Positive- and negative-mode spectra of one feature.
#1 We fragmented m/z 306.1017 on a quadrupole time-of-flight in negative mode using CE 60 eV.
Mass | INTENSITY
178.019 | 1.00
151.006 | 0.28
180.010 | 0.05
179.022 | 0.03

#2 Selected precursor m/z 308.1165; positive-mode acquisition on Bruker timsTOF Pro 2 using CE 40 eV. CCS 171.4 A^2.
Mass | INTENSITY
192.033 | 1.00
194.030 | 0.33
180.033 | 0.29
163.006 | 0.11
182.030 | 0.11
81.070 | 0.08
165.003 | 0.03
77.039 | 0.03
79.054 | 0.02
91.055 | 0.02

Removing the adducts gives 307.1090 from 306.1017 as [M-H]-; 307.1092 from 308.1165 as [M+H]+.
Q: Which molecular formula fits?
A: C15H18ClN3O2
Q: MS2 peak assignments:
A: from the [M-H]- precursor, 178.019 C8H5ClN3-
Q: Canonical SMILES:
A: OC1(CCNc2ccc3cc(Cl)cnc3n2)CCOCC1
Q: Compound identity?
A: 4-{2-[(6-chloro-1,8-naphthyridin-2-yl)amino]ethyl}oxan-4-ol
